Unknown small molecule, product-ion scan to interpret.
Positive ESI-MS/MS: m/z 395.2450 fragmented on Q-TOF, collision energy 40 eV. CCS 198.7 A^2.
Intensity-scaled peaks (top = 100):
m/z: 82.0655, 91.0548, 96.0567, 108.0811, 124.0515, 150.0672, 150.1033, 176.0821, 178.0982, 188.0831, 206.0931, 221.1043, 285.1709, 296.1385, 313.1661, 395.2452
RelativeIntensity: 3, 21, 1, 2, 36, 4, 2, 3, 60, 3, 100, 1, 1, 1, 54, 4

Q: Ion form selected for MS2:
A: [M+H]+
Q: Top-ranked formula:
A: C23H30N4O2
Q: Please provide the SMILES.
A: O=C(NCc1ccccc1)C1CCN(c2cncc(OCC3CCCC3)n2)CC1
